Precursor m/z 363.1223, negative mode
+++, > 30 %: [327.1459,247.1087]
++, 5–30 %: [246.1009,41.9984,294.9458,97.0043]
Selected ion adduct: [M+Cl]-. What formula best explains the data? C17H20N4O3. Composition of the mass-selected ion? C17H20ClN4O3-. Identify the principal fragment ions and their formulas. 327.1459 C17H19N4O3-, 247.1087 C13H15N2O3-, 41.9984 CNO-. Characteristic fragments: 41.9984 = cyanate. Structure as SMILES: COc1cccc(CCCN2C(=O)NC(Cc3cnc[nH]3)C2=O)c1. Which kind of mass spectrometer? Orbitrap ID-X, MSn scans merged into one pseudo-MS2. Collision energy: stepped or merged NCE 15/20/40/60.
